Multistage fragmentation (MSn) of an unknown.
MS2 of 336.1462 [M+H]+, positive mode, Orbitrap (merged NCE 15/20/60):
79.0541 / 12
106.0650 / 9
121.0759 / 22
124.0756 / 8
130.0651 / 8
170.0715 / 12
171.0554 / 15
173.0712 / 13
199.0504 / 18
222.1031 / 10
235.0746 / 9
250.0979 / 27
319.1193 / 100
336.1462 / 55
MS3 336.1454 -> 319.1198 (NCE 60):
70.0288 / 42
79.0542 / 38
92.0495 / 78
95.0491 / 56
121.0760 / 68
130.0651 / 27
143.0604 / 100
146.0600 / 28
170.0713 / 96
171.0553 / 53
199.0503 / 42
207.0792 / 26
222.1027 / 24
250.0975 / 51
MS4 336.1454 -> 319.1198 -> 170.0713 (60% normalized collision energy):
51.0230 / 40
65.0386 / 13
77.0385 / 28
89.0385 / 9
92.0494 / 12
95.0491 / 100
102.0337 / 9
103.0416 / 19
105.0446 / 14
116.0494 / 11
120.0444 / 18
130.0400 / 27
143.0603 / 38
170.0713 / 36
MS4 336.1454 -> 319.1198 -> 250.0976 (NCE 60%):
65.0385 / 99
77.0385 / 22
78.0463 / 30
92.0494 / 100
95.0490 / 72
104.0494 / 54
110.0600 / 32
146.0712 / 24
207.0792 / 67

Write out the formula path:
C18H18N5O2+ -(H3N)-> C18H15N4O2+ -(C8H7NO2)-> C10H8N3+
Suggest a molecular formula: C18H17N5O2
Putative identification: Lck inhibitor 2
Proposed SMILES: Cc1ccc(O)cc1Nc1ccnc(Nc2cccc(C(N)=O)c2)n1
